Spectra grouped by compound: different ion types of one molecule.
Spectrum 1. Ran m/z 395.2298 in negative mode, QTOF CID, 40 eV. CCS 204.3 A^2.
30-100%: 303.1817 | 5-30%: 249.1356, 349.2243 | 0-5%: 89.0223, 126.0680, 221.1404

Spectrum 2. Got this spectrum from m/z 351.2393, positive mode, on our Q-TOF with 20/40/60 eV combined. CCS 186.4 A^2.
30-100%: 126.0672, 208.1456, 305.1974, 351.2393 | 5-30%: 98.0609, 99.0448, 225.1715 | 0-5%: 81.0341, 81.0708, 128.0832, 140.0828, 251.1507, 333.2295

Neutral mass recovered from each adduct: 350.2316 from 395.2298 as [M+HCOO]-, 350.2320 from 351.2393 as [M+H]+.
formula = C18H30N4O3
fragments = from the [M+H]+ precursor, 305.1974 C16H25N4O2+; 225.1715 C11H21N4O+; 208.1456 C11H18N3O+; 126.0672 C5H8N3O+; 99.0448 C5H7O2+
smiles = CCOC1CC(C(=O)NC2CCCCC2Cc2nn(C)c(=O)n2C)C1
